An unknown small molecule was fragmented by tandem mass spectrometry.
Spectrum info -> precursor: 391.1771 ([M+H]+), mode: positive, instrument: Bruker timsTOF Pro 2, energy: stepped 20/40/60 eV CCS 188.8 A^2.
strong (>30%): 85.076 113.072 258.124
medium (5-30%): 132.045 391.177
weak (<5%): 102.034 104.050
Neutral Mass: 390.1692
Precursor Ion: C22H23N4O3+
Fragments: 258.124 C14H16N3O2+; 132.045 C8H6NO+; 113.072 C5H9N2O+; 102.034 C7H4N+; 85.076 C4H9N2+
Formula: C22H22N4O3
Groups: lactam; tertiary amine; nitrile; benzene ring; piperazine
Smiles: N#Cc1cccc(OCCCN2CCNC(=O)C2Cc2nc3ccccc3o2)c1
